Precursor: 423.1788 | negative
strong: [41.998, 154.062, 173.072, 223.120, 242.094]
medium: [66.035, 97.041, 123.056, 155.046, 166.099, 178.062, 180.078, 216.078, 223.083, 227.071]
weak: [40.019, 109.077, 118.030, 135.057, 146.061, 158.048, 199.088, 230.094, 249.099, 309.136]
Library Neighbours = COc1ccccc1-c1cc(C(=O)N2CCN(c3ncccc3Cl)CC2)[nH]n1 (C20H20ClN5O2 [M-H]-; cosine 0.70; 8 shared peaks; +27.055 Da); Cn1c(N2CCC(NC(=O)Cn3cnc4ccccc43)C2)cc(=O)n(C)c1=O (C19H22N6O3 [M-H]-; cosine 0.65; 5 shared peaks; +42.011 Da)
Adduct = [M-H]-
Neutral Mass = 424.1859
Formula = C21H24N6O4
Diagnostic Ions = 41.998 = cyanate
Rdbe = 13
Groups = amide; methoxy; benzene ring; piperazine; pyrazole; pyrimidine
Smiles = COc1ccccc1-c1cc(C(=O)N2CCN(c3cc(=O)n(C)c(=O)n3C)CC2)[nH]n1
Instrument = Orbitrap ID-X
Collision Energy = 45% (normalized)
